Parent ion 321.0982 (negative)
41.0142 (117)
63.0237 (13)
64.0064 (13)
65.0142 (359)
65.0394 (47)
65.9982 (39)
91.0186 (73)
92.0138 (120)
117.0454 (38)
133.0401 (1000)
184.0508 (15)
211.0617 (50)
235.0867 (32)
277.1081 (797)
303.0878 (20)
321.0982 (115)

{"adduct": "[M-H]-", "formula": "C17H14N4O3", "precursor_ion": "C17H13N4O3-", "fragments": "277.1081 C16H13N4O-; 211.0617 C11H7N4O-; 91.0186 C6H3O-", "name": "4-anilinopyrimidine 8c", "smiles": "O=C(O)c1ccccc1Nc1ccnc(Nc2cccc(O)c2)n1", "instrument": "Orbitrap ID-X, MSn scans merged into one pseudo-MS2", "collision_energy": "NCE 20/30/40/60 merged"}
